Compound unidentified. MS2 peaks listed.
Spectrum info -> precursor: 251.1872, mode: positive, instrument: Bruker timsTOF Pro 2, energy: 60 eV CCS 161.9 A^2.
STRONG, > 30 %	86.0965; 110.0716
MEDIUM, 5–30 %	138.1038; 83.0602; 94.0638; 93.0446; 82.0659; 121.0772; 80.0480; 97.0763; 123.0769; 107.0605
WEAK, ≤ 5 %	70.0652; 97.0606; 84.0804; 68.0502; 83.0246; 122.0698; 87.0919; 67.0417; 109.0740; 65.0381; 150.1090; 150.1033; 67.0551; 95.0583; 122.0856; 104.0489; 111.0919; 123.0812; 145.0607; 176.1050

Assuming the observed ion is [M+H]+, M is 251.1872 - 1.0073 = 250.1799 Da.
10 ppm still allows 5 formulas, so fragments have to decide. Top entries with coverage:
C13H22N4O +2.2 ppm, 83%
C10H23FN4O2 -2.3 ppm, 56%
C11H27N2O2P -4.4 ppm, 49%
C12H27ClN2O -5.1 ppm, 39%
C13H22N4O explains the most fragment signal, so it is taken as the formula (+2.2 ppm, 5 rings plus double bonds).
Breaking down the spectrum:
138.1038 C7H12N3+, loss of C6H11NO
121.0772 C7H9N2+, loss of C6H14N2O
110.0716 C5H8N3+, loss of C8H15NO
94.0638 C6H8N+, loss of C7H15N3O
93.0446 C5H5N2+, loss of C8H18N2O
86.0965 C5H12N+, loss of C8H11N3O
83.0602 C4H7N2+, loss of C9H16N2O
82.0659 C5H8N+, loss of C8H15N3O
80.0480 C5H6N+, loss of C8H17N3O
Substructure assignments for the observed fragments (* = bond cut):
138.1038 *Nc1c2c(nn1C)CCC2
121.0772 *c1c2c(nn1C)CCC2
86.0965 *CN(C)C(C)C
Formula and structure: C13H22N4O; c1(NC(=O)CN(C)C(C)C)c2c(nn1C)CCC2
